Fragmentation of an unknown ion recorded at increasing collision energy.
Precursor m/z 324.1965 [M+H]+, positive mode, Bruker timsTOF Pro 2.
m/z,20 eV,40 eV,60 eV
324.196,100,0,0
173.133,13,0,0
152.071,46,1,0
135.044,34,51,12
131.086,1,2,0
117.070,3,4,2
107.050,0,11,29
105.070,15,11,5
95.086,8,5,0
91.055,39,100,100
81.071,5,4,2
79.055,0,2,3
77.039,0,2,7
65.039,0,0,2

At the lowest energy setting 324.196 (C21H26NO2+) is the base peak; at the highest, 91.055 (C7H7+) is.
Fragments	173.133 C13H17+, 152.071 C8H10NO2+, 135.044 C8H7O2+, 107.050 C7H7O+, 105.070 C8H9+, 91.055 C7H7+
Formula	C21H25NO2
Smiles	O=C(O)c1ccc(CNC2CCCCC2Cc2ccccc2)cc1
